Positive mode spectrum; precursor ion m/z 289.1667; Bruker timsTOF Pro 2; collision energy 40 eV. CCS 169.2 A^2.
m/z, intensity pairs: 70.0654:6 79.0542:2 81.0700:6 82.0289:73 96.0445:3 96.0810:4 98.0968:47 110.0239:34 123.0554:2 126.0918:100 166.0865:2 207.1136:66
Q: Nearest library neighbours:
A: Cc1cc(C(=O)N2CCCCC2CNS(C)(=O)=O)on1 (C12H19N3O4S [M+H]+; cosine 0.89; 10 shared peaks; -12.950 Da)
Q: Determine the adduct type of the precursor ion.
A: [M+H]+
Q: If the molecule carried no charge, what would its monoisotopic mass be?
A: 288.1586
Q: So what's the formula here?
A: C15H20N4O2
Q: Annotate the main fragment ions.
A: 207.1136 C11H15N2O2+, 126.0918 C7H12NO+, 110.0239 C5H4NO2+, 98.0968 C6H12N+, 96.0810 C6H10N+, 82.0289 C4H4NO+, 81.0700 C6H9+, 70.0654 C4H8N+
Q: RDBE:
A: 8
Q: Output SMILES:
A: Cc1cnn(CC2CCCCN2C(=O)c2cc(C)no2)c1
Q: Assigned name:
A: 1-(3-methyl-1,2-oxazole-5-carbonyl)-2-[(4-methyl-1H-pyrazol-1-yl)methyl]piperidine
